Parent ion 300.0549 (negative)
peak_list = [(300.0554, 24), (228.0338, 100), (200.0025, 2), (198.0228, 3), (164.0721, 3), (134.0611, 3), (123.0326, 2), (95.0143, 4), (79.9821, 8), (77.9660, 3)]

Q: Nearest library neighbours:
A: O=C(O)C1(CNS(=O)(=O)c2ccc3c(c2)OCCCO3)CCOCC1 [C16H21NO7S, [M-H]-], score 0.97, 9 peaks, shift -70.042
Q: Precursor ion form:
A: [M-H]-
Q: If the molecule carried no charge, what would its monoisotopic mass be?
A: 301.0620
Q: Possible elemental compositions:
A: C12H15NO6S (+0.6 ppm), C12H12FNO7 (+8.0 ppm), C10H9F6N3O (-9.3 ppm); 50 CHNOPSFCl formulas within 10 ppm
Q: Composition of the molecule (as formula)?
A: C12H15NO6S
Q: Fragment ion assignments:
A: 228.0338 C9H10NO4S-; 198.0228 C8H8NO3S-; 79.9821 H2NO2S-
Q: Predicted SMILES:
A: O=C(O)CCNS(=O)(=O)c1ccc2c(c1)OCCCO2
Q: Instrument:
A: Bruker timsTOF Pro 2
Q: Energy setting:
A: stepped 20/40/60 eV
Q: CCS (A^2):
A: 159.2
